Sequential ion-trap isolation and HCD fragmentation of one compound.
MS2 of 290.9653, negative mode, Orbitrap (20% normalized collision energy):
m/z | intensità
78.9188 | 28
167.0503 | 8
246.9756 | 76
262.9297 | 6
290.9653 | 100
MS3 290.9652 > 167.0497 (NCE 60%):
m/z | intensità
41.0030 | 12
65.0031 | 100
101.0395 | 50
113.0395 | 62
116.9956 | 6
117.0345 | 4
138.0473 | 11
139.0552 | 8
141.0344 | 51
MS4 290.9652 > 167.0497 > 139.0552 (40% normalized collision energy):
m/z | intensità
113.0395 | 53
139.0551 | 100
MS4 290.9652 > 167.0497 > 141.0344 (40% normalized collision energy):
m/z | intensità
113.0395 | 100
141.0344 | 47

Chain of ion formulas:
C13H8BrO3- -(CHBrO2)-> C12H7O- -(CO)-> C11H7-
C13H8BrO3- -(CHBrO2)-> C12H7O- -(C2H2)-> C10H5O-
1. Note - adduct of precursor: [M-H]-
2. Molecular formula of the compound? C13H9BrO3
3. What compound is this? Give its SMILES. O=C(O)c1cc(-c2ccccc2)cc(Br)c1O
4. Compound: 3-Bromo-5-phenylsalicylic acid
